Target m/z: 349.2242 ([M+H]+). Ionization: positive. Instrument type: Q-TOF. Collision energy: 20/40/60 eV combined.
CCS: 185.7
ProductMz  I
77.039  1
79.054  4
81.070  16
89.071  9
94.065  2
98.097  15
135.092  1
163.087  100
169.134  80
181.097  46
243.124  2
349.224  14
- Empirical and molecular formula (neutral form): C18H28N4O3
- Peak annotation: 181.097 C9H13N2O2+; 169.134 C9H17N2O+; 163.087 C9H11N2O+; 98.097 C6H12N+; 81.070 C6H9+
- Identify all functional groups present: ester, urea, imidazole
- Top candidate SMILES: CCNC(=O)NC1CCC(OC(=O)c2nc(C)n3c2CCCC3)CC1
